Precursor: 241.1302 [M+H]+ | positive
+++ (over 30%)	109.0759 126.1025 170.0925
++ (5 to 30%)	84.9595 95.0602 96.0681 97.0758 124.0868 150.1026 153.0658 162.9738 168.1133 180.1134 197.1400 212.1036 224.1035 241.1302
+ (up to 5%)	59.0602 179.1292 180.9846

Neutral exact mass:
240.1222
Empirical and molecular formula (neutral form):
C10H16N4O3
Which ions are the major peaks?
170.0925 C7H12N3O2+, 126.1025 C6H12N3+, 109.0759 C6H9N2+
Can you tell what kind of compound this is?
Peptidomimetics / Hybrid peptides
Functional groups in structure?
carboxylic acid, amide, primary amine, imidazole
What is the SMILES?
Cn1cncc1CC(NC(=O)CCN)C(=O)O
Putative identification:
Anserine
Taxa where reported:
Pyropia yezoensis, Caenorhabditis elegans
Instrument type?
Orbitrap ID-X
Energy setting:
NCE 30
